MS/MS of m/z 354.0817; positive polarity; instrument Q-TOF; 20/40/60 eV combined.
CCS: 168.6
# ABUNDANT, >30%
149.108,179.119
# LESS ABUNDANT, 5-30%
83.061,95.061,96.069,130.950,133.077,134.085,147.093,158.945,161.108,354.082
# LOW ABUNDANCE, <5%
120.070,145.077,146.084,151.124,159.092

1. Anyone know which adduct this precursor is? [M+H]+
2. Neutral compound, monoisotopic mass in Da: 353.0739
3. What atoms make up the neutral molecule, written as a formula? C15H20BrN3O2
4. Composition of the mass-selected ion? C15H21BrN3O2+
5. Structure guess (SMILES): Cn1ccnc1C(NCc1ccc(Br)o1)C1CCOCC1
